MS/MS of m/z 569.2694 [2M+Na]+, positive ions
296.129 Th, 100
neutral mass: 273.1399
formula: C13H23NO3S
fragments: 296.129 C13H23NNaO3S+
instrument: Bruker timsTOF Pro 2
collision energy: 40 eV
ccs: 227.9
